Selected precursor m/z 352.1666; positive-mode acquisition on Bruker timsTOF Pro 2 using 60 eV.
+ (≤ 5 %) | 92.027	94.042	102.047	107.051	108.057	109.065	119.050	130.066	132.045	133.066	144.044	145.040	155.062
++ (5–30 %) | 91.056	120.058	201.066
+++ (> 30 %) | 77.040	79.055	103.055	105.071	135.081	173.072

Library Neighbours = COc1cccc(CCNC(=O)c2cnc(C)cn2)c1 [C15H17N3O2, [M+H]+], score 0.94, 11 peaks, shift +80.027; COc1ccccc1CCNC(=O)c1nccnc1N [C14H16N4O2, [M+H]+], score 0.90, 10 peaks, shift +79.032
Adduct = [M+H]+
Candidate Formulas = C12H23ClFN7O2 (+2.1 ppm), C20H21N3O3 (+2.9 ppm), C14H23F2N3O5 (-3.6 ppm), C16H25F3NO2P (+5.2 ppm); 52 CHNOPSFCl formulas within 10 ppm
Formula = C20H21N3O3
Groups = amide, methoxy, benzene ring, pyrimidine
Smiles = COc1ccc(C(C)NC(=O)CCc2nc3ccccc3c(=O)[nH]2)cc1
